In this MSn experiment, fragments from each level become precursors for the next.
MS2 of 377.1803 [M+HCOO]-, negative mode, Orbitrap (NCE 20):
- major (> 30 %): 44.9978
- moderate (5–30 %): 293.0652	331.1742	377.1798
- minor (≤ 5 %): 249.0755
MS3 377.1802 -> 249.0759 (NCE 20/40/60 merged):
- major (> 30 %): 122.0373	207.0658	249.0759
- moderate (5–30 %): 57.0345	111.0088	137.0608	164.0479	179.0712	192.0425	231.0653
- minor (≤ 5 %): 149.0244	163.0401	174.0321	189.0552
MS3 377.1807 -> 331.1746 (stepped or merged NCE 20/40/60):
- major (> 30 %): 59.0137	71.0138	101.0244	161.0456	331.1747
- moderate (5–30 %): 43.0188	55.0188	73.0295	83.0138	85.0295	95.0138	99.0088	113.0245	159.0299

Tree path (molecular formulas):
C17H29O9- -(CH2O2)-> C16H27O7-
Formula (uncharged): C16H28O7. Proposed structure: CC1(C)OC2(C)CCC1CC2OC1OC(CO)C(O)C(O)C1O. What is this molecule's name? (1R,4S,6R)-1,3,3-Trimethyl-2-oxabicyclo[2.2.2]oct-6-yl beta-D-glucopyranoside. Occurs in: Atractylodes lancea, Atractylodes japonica, Salvia officinalis, Salvia bucharica.
